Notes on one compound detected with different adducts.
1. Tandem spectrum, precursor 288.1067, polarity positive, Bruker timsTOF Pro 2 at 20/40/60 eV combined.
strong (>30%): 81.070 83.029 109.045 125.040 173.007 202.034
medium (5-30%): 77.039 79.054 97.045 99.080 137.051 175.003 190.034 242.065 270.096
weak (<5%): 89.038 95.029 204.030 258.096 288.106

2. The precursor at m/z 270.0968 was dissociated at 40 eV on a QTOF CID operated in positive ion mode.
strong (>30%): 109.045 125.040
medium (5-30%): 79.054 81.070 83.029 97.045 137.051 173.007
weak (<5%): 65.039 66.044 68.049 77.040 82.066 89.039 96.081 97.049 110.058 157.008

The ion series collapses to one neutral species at 287.0994 from 288.1067 as [M+H]+; 287.1001 from 270.0968 as [M+H-H2O]+.
1. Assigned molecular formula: C13H18FNO3S
2. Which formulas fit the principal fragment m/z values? from the [M+H]+ precursor, 202.034 C8H9FNO2S+, 173.007 C7H6FO2S+, 109.045 C7H6F+, 81.070 C6H9+, 79.054 C6H7+
3. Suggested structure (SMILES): Cc1ccc(S(=O)(=O)NCCC2CCCO2)c(F)c1
